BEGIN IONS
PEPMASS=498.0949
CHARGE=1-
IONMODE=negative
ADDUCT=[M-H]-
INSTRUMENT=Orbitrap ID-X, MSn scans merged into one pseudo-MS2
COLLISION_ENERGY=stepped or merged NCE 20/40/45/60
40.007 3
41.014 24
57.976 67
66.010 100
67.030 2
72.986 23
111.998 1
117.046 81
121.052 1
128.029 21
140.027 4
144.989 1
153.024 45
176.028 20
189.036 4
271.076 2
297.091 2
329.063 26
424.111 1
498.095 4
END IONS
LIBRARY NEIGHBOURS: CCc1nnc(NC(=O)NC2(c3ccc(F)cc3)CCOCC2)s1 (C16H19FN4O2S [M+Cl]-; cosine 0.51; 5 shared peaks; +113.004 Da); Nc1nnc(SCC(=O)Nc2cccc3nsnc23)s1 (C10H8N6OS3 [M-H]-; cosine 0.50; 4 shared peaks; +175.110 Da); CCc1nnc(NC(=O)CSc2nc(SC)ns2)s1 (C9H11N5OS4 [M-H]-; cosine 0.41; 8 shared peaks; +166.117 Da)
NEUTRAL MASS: 499.1016
CANDIDATE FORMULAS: C22H22ClN7OS2 (+1.2 ppm), C14H23ClF5N7OS2 (+1.5 ppm), C20H15F6N7S (+1.6 ppm), C29H16F3NO4 (-1.9 ppm), C23H24ClF2NO5S (-2.0 ppm); 222 CHNOPSFCl formulas within 5 ppm
FORMULA: C22H22ClN7OS2
RDBE: 15
SMILES: CCc1nnc(NC(=O)CSc2nnc(CNc3ccc(C)c(Cl)c3)n2-c2ccccc2)s1
